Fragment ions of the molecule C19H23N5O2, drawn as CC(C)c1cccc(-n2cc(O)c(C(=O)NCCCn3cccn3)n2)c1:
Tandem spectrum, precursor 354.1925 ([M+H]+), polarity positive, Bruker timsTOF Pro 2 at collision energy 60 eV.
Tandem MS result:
strong (>30%): 229.098
medium (5-30%): 81.045 91.054 104.052 109.076 119.086 130.066 131.067 132.045 146.097 187.051 212.083 213.086 214.075 228.113
weak (<5%): 77.039 186.068
Ion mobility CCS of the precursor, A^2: 197.7
